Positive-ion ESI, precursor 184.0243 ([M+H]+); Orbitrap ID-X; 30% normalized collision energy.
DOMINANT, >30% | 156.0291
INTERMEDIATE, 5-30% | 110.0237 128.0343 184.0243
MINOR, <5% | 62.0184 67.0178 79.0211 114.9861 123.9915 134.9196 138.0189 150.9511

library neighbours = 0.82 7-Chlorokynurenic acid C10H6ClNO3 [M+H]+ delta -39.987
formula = C7H5NO5
class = Pyridines and derivatives / Pyridinecarboxylic acids and derivatives
smiles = O=C(O)c1cc(=O)cc(C(=O)O)[nH]1
name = Chelidamic acid
